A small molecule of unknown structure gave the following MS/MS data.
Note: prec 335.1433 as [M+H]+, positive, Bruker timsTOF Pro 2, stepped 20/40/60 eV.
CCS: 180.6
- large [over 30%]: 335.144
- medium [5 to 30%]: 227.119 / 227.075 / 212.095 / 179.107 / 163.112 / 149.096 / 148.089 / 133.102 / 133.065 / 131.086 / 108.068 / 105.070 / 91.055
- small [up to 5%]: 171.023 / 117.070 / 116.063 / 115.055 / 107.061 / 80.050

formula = C17H22N2O3S
smiles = COc1cc(C)c(S(=O)(=O)Nc2ncccc2C)cc1C(C)C
